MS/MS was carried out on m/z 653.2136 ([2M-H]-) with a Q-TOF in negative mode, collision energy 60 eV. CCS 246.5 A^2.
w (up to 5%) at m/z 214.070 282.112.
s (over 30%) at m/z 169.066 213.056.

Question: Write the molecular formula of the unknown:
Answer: C18H17NO5
Question: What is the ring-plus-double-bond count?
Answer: 11
Question: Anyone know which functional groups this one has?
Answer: carboxylic acid, amide, benzene ring, morpholine
Question: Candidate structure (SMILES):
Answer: O=C(O)C1COCCN1C(=O)c1ccc(Oc2ccccc2)cc1
